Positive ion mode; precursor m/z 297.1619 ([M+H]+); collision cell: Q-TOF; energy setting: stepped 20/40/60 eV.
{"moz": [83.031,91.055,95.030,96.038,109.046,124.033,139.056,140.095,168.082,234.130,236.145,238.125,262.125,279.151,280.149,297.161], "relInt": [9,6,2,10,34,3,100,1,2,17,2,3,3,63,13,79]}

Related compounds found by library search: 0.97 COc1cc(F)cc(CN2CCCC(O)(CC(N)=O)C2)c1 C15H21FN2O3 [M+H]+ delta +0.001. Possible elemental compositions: C15H21FN2O3 (+3.4 ppm), C15H21F5 (-5.8 ppm), C23H20 (-6.3 ppm); 25 CHNOPSFCl formulas within 10 ppm. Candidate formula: C15H21FN2O3. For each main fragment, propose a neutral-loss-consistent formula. 279.151 C15H20FN2O2+, 234.130 C14H17FNO+, 139.056 C8H8FO+, 109.046 C7H6F+, 96.038 C6H5F+. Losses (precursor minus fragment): H2O (water) to 279.151. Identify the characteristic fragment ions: 109.046 = fluorobenzyl. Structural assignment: COc1ccc(F)c(CN2CCCC(O)(CC(N)=O)C2)c1.
